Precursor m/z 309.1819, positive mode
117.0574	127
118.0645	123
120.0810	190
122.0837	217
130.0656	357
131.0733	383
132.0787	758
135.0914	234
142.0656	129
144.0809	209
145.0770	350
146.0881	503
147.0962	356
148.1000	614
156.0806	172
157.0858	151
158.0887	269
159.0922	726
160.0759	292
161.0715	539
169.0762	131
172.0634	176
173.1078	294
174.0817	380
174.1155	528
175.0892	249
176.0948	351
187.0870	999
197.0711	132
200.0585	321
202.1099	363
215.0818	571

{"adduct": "[M+H]+", "candidate_formulas": "C16H24N2O4 (+3.3 ppm), C11H25ClN6O2 (+6.1 ppm), C15H27F2O2P (+9.6 ppm); 23 CHNOPSFCl formulas within 10 ppm", "formula": "C16H24N2O4", "precursor_ion": "C16H25N2O4+", "smiles": "COC(C)C(=O)Nc1cc(C)c(NC(=O)C(C)OC)cc1C", "instrument": "Bruker timsTOF Pro 2", "collision_energy": "60 eV", "ccs": "181.1"}
